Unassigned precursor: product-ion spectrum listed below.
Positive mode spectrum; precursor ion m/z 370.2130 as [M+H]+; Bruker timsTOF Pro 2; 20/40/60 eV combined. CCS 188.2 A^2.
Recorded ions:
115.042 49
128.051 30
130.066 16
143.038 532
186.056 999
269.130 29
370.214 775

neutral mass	369.2052
formula	C21H27N3O3
smiles	COc1cnc2ccccc2c1C(=O)N1CCC(N2CCCOCC2)CC1
name	3-methoxy-4-[4-(1,4-oxazepan-4-yl)piperidine-1-carbonyl]quinoline
